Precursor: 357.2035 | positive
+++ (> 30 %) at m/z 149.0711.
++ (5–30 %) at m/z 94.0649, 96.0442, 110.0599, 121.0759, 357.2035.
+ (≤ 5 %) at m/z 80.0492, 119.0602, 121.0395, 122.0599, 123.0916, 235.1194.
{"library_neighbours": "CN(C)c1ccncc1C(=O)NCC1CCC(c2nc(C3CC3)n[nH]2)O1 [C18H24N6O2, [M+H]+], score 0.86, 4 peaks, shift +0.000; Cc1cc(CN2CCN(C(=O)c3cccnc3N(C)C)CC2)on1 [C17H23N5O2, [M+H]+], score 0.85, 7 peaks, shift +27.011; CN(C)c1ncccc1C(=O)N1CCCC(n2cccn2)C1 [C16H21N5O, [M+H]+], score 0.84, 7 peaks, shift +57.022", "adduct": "[M+H]+", "formula": "C18H24N6O2", "groups": "amide; pyridine", "smiles": "CN(C)c1ncccc1C(=O)NCC1CCC(c2nc(C3CC3)n[nH]2)O1", "instrument": "Orbitrap ID-X", "collision_energy": "stepped or merged NCE 20/30/60"}
